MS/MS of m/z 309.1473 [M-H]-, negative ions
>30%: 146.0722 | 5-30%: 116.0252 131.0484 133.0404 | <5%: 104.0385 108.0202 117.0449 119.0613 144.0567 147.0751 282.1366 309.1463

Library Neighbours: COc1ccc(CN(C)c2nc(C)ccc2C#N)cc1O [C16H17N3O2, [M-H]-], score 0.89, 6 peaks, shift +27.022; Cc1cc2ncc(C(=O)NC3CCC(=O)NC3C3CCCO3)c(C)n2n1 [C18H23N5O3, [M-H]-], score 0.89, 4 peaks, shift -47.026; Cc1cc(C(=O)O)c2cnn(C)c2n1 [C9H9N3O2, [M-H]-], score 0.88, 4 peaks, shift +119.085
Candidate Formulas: C13H27FN2OS2 (-1.0 ppm), C16H18N6O (+1.2 ppm), C10H20F2N6O3 (-6.2 ppm), C13H24F2N2O2S (+6.2 ppm); 31 CHNOPSFCl formulas within 10 ppm
Formula: C16H18N6O
Precursor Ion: C16H17N6O-
Smiles: Cc1cc(C(=O)Nc2ccnn2CC2CC2)c2cnn(C)c2n1
Instrument: Bruker timsTOF Pro 2
Collision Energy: 40 eV
Ccs: 178.0
